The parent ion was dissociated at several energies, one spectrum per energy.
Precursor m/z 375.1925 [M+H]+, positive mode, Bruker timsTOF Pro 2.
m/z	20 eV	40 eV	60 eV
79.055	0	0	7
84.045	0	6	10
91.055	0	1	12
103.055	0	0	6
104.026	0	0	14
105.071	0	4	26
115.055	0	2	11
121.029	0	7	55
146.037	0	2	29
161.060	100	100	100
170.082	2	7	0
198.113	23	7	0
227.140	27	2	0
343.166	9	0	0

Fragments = 227.140 C11H19N2O3+, 198.113 C10H16NO3+, 161.060 C10H9O2+, 146.037 C9H6O2+, 121.029 C7H5O2+, 115.055 C9H7+, 105.071 C8H9+, 104.026 C7H4O+
Formula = C20H26N2O5
Smiles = C(NC(=O)N1CC(C)OC2(CCOCC2)C1)c1oc2ccccc2c1OC
